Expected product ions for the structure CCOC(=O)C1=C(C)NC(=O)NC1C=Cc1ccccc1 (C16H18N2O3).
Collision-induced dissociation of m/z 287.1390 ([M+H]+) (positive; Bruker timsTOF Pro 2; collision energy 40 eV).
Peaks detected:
# mz|Abundance|ion
115.0545|0.43|C9H7+
127.0550|0.27|
128.0622|0.67|
129.0703|1.00|
143.0869|0.10|
152.0623|0.18|C12H8+
153.0702|0.60|C12H9+
155.0850|0.10|C12H11+
157.0652|0.32|
168.0816|0.19|C12H10N+
170.0963|0.53|C12H12N+
198.0922|0.22|C13H12NO+
Collision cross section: 176.5
